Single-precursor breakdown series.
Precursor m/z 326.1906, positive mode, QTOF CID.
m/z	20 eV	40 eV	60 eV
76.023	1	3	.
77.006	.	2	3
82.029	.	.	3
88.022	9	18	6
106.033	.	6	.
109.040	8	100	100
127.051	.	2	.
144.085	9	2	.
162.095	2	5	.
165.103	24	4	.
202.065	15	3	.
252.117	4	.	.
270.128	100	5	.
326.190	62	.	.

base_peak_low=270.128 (C12H20N3O2S+); base_peak_high=109.040 (C5H5N2O+)
Adduct: [M+H]+
Formula: C16H27N3O2S
Smiles: Cc1nn(C(C)(C)C)cc1C(=O)N1CCS(=O)C(C)(C)CC1
